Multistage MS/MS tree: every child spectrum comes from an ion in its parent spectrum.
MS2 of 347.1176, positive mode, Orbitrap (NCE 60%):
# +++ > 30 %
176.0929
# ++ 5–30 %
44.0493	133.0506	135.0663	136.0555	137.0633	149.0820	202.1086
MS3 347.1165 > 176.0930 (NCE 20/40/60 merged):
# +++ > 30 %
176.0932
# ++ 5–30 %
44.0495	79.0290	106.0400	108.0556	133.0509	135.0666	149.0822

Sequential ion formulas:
C16H17ClFN6+ -(C8H7ClFN)-> C8H10N5+
What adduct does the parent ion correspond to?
[M+H]+
Identify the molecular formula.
C16H16ClFN6
Molecular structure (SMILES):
Cn1cnc2c(N3CCN(c4ccc(F)c(Cl)c4)CC3)ncnc21
Assigned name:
6-[4-(3-chloro-4-fluorophenyl)piperazin-1-yl]-9-methyl-9H-purine
